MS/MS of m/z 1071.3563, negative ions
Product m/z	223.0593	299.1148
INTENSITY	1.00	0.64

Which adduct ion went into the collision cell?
[M-H]-
If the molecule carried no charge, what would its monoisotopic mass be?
1072.3635
Which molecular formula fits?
C48H64O27
Natural-product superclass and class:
Terpenoids; Monoterpenoids; Secoiridoid monoterpenoids
Give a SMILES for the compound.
CC=C1C(OC2OC(CO)C(O)C(O)C2O)OC=C(C(=O)OC)C1CC(=O)OCC1OC(OCCc2ccc(O)cc2)C(OC(=O)CC2C(C(=O)OC)=COC(OC3OC(CO)C(O)C(O)C3O)C2=CC)C(O)C1O
Chemical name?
Oleonuezhenide
Instrument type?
Orbitrap ID-X
Collision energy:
30% (normalized)
